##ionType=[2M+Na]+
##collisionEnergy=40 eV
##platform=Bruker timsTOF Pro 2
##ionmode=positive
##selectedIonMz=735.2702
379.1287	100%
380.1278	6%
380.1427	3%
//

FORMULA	C17H17FN6O2
